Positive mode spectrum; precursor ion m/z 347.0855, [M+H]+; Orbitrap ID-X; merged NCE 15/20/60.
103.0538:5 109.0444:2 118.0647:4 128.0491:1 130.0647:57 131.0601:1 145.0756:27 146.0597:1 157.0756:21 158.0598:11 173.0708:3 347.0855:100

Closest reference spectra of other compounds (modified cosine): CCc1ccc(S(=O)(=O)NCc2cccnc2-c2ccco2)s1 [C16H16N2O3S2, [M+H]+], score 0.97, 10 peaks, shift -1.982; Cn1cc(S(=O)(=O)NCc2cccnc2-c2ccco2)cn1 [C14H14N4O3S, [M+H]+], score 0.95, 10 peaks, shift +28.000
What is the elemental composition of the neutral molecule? C17H15FN2O3S
Annotated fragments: 158.0598 C10H8NO+, 157.0756 C10H9N2+, 145.0756 C9H9N2+, 130.0647 C9H8N+, 118.0647 C8H8N+
Functional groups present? sulfonamide, benzene ring, pyridine, furan, aryl fluoride
Top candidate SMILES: O=S(=O)(NCc1cccnc1-c1ccco1)c1ccc(F)cc1C
